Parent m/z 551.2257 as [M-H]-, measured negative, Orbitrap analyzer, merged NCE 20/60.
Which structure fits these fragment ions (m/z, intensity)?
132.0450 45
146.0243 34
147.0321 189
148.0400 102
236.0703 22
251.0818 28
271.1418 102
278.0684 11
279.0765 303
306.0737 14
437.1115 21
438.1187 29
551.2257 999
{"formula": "C30H31F3N4O3", "groups": "amide, lactam, tertiary amine, benzene ring, piperazine, trifluoromethyl", "smiles": "CCN1CCN(Cc2ccc(C(=O)Nc3ccc(C)c(Oc4ccc5c(c4)CC(=O)N5)c3)cc2C(F)(F)F)CC1", "name": "DDR1-IN-1"}
